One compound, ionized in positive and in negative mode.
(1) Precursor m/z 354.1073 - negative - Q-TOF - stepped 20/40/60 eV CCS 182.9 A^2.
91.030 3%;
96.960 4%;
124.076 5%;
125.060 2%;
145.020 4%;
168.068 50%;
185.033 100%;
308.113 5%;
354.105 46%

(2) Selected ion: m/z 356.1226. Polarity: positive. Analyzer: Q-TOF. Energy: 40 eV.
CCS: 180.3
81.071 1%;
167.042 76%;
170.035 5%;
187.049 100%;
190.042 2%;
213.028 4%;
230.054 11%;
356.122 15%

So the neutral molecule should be 355.1146 from 354.1073 as [M-H]-, 355.1153 from 356.1226 as [M+H]+.
1. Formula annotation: C16H16F3N3O3
2. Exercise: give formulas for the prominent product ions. from the [M-H]- precursor, 185.033 C8H4F3N2-; 168.068 C8H10NO3-; 145.020 C8H2FN2-; 124.076 C7H10NO-
3. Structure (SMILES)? O=C(NC1CCC(C(=O)O)CC1)c1c(C(F)(F)F)nc2ccccn12
